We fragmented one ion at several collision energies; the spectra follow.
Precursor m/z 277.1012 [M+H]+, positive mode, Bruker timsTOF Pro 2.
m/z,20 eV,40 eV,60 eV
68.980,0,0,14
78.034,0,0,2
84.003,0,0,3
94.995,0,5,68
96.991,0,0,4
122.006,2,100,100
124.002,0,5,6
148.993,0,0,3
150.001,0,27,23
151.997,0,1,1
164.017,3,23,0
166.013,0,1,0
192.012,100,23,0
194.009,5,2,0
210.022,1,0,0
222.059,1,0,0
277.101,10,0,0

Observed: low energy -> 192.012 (C9H6NO2S+) base peak; high energy -> 122.006 (C6H4NS+) base peak.
Note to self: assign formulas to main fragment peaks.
192.012 C9H6NO2S+, 164.017 C8H6NOS+, 150.001 C7H4NOS+, 122.006 C6H4NS+
Neutral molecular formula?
C14H16N2O2S
Putative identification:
N-cyclopropyl-N-ethyl-5-methyl-2-(thiophen-2-yl)-1,3-oxazole-4-carboxamide
Please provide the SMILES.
CCN(C(=O)c1nc(-c2cccs2)oc1C)C1CC1
